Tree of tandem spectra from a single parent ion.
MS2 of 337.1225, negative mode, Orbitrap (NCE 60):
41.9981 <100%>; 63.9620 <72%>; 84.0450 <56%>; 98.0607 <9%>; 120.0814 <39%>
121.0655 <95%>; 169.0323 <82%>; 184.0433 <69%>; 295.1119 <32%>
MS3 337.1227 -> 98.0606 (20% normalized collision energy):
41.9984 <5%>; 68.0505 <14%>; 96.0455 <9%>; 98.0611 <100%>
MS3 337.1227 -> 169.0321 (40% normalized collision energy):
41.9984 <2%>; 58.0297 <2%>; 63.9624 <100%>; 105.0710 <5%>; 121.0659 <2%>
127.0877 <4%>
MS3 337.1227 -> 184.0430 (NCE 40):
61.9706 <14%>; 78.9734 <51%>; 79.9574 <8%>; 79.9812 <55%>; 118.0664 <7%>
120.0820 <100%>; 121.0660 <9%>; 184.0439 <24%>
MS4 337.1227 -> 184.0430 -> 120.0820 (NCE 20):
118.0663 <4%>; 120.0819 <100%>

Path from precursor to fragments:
C16H21N2O4S- -(C11H13NO3S)-> C5H8NO-
C16H21N2O4S- -(C8H12N2O2)-> C8H9O2S-
C16H21N2O4S- -(C8H11NO2)-> C8H10NO2S- -(O2S)-> C8H10N-
Q: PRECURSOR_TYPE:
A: [M-H]-
Q: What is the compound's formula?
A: C16H22N2O4S
Q: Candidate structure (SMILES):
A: CC(=O)N1CCCC(C(=O)NS(=O)(=O)c2ccc(C)c(C)c2)C1
